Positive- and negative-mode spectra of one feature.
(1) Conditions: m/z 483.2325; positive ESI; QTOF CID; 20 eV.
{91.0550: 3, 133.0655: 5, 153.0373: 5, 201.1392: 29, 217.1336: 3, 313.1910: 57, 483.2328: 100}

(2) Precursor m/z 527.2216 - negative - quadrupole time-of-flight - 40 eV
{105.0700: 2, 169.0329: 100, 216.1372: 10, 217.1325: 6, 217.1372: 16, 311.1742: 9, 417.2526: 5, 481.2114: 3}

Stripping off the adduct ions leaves 482.2252 from 483.2325 as [M+H]+; 482.2234 from 527.2216 as [M+HCOO]-.
Formula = C27H34N2O4S
Fragments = from the [M+HCOO]- precursor, 311.1742 C19H23N2O2-; 217.1325 C13H17N2O-; 169.0329 C8H9O2S-
Smiles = Cc1ccc(C)c(S(=O)(=O)C2(C(=O)N3CCC(C(=O)NCc4ccccc4)CC3)CCCC2)c1
Name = N-benzyl-1-[1-(2,5-dimethylbenzenesulfonyl)cyclopentanecarbonyl]piperidine-4-carboxamide
